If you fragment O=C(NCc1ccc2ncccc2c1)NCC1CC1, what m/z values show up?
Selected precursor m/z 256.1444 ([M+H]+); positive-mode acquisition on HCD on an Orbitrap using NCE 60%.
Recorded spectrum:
56.013 : 0.04 "C2H2NO+", 130.065 : 0.06 "C9H8N+", 142.065 : 0.06 "C10H8N+", 143.073 : 1.00 "C10H9N+", 157.076 : 0.04 "C10H9N2+", 159.092 : 0.05 "C10H11N2+"
185.071 : 0.79 "C11H9N2O+"
